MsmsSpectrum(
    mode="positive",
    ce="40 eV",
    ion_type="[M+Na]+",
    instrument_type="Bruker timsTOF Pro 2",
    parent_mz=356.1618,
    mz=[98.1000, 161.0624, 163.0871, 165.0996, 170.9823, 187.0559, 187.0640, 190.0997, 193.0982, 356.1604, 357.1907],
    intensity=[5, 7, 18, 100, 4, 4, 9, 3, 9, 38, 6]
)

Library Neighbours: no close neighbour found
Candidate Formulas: C22H23NO2 (-0.9 ppm), C14H27N3O4S (+1.1 ppm), C11H26ClF2N5O2 (-5.2 ppm); 32 CHNOPSFCl formulas within 10 ppm
Formula: C14H27N3O4S
Smiles: CC(=O)NC1CCCN(C(=O)C(CC(C)C)NS(C)(=O)=O)C1
Name: N-[1-(2-methanesulfonamido-4-methylpentanoyl)piperidin-3-yl]acetamide
